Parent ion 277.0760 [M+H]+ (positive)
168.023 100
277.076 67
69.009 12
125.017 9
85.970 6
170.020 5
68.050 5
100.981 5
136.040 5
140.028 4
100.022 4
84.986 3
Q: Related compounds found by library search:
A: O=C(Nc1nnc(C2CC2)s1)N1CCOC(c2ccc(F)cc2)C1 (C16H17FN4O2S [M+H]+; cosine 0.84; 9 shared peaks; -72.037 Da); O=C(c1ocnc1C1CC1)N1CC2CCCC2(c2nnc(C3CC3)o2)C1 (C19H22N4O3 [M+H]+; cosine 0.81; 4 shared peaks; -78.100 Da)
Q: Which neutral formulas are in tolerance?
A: C12H12N4O2S (+2.3 ppm), C10H14FN2O4P (+4.4 ppm), C9H18F2O3S2 (+7.9 ppm); 41 CHNOPSFCl formulas within 10 ppm
Q: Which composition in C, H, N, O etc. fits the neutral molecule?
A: C12H12N4O2S
Q: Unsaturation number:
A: 9
Q: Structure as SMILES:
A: O=C(Nc1nnc(C2CC2)s1)c1cc(C2CC2)on1
Q: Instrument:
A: Bruker timsTOF Pro 2
Q: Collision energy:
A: stepped 20/40/60 eV
Q: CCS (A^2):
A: 164.0
